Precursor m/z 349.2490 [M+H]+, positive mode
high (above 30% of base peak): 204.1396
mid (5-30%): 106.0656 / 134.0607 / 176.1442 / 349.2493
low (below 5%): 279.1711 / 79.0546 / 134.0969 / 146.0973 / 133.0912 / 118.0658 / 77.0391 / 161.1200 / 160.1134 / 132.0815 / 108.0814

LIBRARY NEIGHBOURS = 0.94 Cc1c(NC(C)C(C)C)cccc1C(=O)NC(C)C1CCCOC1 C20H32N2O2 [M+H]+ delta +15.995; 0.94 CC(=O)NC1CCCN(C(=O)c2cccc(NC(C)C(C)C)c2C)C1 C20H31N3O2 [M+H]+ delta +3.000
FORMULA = C20H32N2O3
DIAGNOSTIC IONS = 77.0391 = phenyl
NAME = N-[2-hydroxy-2-(oxan-4-yl)ethyl]-2-methyl-3-[(3-methylbutan-2-yl)amino]benzamide
SMILES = Cc1c(NC(C)C(C)C)cccc1C(=O)NCC(O)C1CCOCC1
INSTRUMENT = Bruker timsTOF Pro 2
COLLISION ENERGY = stepped 20/40/60 eV
CCS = 198.3
